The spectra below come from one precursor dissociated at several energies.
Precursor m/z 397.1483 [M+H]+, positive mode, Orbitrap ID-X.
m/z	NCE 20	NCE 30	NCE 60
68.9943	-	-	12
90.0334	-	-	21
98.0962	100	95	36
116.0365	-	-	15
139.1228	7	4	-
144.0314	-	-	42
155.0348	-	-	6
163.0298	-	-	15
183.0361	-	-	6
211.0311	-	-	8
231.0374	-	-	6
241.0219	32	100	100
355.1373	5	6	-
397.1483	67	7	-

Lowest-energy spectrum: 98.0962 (C6H12N+) on top. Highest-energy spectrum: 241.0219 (C10H4F3N2O2+) on top.
- Elemental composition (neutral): C18H19F3N4O3
- Report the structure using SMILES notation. CC(=O)NCC1CCN(C(=O)c2ccc(-c3noc(C(F)(F)F)n3)cc2)CC1
